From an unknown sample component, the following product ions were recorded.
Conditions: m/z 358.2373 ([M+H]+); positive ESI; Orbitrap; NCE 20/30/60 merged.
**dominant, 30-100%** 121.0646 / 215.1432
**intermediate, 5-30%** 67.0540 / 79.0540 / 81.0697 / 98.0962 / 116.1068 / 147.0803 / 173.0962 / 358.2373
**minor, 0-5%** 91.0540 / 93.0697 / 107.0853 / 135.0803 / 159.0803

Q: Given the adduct [M+H]+, what is the neutral mass? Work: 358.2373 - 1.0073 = 357.2300 Da.
We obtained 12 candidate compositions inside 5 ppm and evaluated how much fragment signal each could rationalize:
C22H31NO3 -1.0 ppm, 100%
C17H32ClN5O +1.4 ppm, 91%
C16H32N5O2P +1.9 ppm, 57%
Going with C22H31NO3 here - most fragments fit it, -1.0 ppm off, RDBE 8.
Given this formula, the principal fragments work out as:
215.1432 C15H19O+, loss of C7H13NO2
147.0803 C10H11O+, loss of C12H21NO2
121.0646 C8H9O+, loss of C14H23NO2
98.0962 C6H12N+, loss of C16H20O3
81.0697 C6H9+, loss of C16H23NO3
The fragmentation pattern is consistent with COc1cccc(CC2(C(=O)NC3CCCCC3O)CC3CCC2C3)c1, formula C22H31NO3.
Isomers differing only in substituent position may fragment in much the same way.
